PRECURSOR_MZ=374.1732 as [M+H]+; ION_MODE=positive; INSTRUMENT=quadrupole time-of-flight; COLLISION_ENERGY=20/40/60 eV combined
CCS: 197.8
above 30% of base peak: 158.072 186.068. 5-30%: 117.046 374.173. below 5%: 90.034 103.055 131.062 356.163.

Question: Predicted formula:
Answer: C20H19N7O
Question: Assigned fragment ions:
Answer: 186.068 C10H8N3O+, 158.072 C9H8N3+, 90.034 C6H4N+
Question: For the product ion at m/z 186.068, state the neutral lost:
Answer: C10H12N4
Question: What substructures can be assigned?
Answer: amide; benzene ring
Question: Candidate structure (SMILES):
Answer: CCc1n[nH]c(-c2ccccc2NC(=O)c2ccc(-c3nnc(C)[nH]3)cc2)n1
